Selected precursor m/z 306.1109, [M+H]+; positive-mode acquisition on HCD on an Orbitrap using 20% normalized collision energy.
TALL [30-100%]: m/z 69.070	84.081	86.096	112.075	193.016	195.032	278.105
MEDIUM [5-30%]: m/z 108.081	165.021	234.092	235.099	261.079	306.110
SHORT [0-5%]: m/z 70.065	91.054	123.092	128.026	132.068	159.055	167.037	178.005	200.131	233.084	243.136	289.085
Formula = C14H16ClN5O
Smiles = Nc1c(C(=O)N2CCCCC2)nnn1-c1cccc(Cl)c1
